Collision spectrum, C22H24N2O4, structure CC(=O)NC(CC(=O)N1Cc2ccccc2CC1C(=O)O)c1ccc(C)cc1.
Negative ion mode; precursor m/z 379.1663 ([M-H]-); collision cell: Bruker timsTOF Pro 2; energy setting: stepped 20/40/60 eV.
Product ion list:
mz,intensity,formula
105.0697,4,C8H9-
130.0658,11,C9H8N-
132.0816,4,C9H10N-
174.0923,28,C11H12NO-
175.0985,18,
176.0719,100,C10H10NO2-
200.0716,5,C12H10NO2-
320.1277,4,C20H18NO3-
335.1753,9,C21H23N2O2-
379.1657,53,C22H23N2O4-
CCS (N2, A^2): 197.4
